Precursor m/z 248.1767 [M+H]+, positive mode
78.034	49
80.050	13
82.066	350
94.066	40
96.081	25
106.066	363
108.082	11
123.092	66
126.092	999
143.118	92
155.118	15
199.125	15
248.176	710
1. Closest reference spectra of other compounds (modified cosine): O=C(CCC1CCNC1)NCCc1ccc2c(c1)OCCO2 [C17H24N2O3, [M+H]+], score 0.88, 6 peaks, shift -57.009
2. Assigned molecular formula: C14H21N3O
3. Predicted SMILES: CN1CCC(CC(=O)NCCc2ccccn2)C1
4. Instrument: Bruker timsTOF Pro 2
5. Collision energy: 20/40/60 eV combined
6. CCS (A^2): 161.4
